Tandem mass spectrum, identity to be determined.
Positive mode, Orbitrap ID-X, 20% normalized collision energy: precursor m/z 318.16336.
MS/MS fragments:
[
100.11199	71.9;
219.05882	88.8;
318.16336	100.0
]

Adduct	[M+H]+
Neutral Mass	317.1562
Precursor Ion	C17H24N3OS+
Fragments	219.05882 C11H11N2OS+; 100.11199 C6H14N+
Formula	C17H23N3OS
Rdbe	8
Groups	amide; thioether; benzene ring; imidazole
Smiles	n1c(SCC(=O)N2CCCCCC2)[nH]c2cc(C)c(C)cc12
